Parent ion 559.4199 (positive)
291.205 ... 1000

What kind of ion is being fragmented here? [2M+Na]+
What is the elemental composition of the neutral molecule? C15H28N2O2
Fragmentation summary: 291.205 C15H28N2NaO2+
Instrument: Bruker timsTOF Pro 2
Collision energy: 20/40/60 eV combined
CCS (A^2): 243.6
